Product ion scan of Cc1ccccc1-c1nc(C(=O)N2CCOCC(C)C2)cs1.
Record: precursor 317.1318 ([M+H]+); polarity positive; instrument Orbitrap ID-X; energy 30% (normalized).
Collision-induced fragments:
45.0333 <22> | 91.0539 <21> | 97.0758 <30> | 98.0961 <82> | 109.0757 <62> | 166.9953 <23> | 185.0061 <21> | 198.0217 <35> | 220.0427 <1000> | 245.0747 <56> | 273.1064 <23> | 317.1323 <200>
